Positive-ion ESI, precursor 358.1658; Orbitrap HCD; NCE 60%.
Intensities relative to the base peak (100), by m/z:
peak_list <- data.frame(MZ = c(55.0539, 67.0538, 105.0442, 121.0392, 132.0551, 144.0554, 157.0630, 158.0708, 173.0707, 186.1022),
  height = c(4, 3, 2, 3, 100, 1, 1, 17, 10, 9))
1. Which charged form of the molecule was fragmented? [M+H]+
2. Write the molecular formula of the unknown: C21H19N5O
3. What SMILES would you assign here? N1(c2cc(C#N)ccn2)CCC(n2nc(-c3ccccc3)ccc2=O)CC1
